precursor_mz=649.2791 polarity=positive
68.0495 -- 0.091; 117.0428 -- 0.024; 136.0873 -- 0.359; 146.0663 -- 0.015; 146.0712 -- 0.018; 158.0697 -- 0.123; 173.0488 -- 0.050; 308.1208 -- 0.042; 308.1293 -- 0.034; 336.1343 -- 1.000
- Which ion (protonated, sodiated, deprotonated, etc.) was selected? [2M+Na]+
- Which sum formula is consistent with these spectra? C15H16FN7
- Chemical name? 1-(2-fluoro-5-methylphenyl)-5-{[3-(1H-pyrazol-1-yl)azetidin-1-yl]methyl}-1H-1,2,3,4-tetrazole
- SMILES: Cc1ccc(F)c(-n2nnnc2CN2CC(n3cccn3)C2)c1
- MS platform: Bruker timsTOF Pro 2
- Which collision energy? 40 eV
- Collision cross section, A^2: 247.6
